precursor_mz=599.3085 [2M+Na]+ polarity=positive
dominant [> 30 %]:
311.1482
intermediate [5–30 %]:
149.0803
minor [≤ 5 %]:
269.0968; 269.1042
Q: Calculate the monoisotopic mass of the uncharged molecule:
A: 288.1586
Q: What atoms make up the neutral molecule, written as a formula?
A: C15H20N4O2
Q: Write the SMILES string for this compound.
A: O(c1ccccc1C(=O)NCCc1nncn1C)C(C)C
Q: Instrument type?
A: Bruker timsTOF Pro 2
Q: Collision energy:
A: stepped 20/40/60 eV
Q: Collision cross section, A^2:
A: 246.0
